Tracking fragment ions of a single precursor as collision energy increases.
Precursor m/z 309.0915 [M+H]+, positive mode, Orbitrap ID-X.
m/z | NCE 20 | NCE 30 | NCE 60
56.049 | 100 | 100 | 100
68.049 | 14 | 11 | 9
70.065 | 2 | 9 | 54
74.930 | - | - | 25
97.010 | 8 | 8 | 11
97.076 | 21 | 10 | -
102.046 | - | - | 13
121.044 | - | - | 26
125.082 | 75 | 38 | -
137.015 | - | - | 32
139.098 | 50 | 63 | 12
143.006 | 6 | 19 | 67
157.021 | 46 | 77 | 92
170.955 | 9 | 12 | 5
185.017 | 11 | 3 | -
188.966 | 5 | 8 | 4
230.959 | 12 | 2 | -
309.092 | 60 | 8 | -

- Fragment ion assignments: 185.017 C9H7ClFO+; 157.021 C8H7ClF+; 143.006 C7H5ClF+; 139.098 C6H11N4+; 137.015 C8H6Cl+; 125.082 C5H9N4+; 121.044 C8H6F+; 70.065 C4H8N+
- Suggest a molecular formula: C14H14ClFN4O
- Predicted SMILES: O=C(CCc1c(F)cccc1Cl)N1CC(n2ccnn2)C1
